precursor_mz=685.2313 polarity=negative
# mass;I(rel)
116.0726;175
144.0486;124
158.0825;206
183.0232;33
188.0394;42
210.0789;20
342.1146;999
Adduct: [2M-H]-
Formula: C14H21N3O5S
Smiles: Cc1cc(NC(=O)C(C)SCC(=O)NC(C(=O)O)C(C)C)no1
Instrument: Bruker timsTOF Pro 2
Collision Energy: 20/40/60 eV combined
Ccs: 253.7
